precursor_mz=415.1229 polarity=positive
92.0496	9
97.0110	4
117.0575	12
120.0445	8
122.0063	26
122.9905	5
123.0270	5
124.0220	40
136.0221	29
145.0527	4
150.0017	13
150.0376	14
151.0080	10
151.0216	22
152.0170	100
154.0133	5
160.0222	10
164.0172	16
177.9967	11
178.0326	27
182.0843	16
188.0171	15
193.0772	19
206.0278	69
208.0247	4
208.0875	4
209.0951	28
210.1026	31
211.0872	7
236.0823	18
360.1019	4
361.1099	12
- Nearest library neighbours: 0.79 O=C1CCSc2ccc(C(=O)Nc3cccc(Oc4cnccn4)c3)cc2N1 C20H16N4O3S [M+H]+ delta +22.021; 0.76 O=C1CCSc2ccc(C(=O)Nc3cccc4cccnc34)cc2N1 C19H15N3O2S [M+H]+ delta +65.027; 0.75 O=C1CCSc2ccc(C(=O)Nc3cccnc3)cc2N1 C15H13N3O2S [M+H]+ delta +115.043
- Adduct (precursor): [M+H]+
- Formulas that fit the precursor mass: C23H18N4O2S (+1.4 ppm), C12H26ClF2N2O7P (+5.3 ppm), C9H17F6N8O2P (+9.6 ppm); 224 CHNOPSFCl formulas within 10 ppm
- Top-ranked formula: C23H18N4O2S
- SMILES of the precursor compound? O=C1CCSc2ccc(C(=O)Nc3cccc(-c4nc5ccccc5[nH]4)c3)cc2N1
- Which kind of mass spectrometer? Bruker timsTOF Pro 2
- Which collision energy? 60 eV
- CCS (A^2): 214.9
